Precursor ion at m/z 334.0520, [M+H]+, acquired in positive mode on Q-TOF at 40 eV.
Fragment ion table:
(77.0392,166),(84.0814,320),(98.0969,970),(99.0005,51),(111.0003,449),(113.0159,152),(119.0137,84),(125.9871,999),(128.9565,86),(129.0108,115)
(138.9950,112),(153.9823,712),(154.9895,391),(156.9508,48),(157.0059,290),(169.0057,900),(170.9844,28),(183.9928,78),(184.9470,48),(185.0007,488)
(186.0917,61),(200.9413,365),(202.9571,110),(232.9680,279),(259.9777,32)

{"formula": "C13H16ClNO5S", "smiles": "COc1c(C(=O)O)cc(Cl)cc1S(=O)(=O)N1CCC(C)C1"}
